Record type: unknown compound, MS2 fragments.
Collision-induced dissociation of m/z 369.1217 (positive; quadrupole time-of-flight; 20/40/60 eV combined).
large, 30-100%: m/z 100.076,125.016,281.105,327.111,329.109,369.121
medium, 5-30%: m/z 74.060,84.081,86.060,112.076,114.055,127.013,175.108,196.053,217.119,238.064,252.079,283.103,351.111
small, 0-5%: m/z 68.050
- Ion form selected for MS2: [M+H]+
- Which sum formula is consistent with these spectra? C17H21ClN2O5
- Tentative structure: CC(=O)N(CC(=O)O)CC1CN(C(=O)Cc2cccc(Cl)c2)CCO1
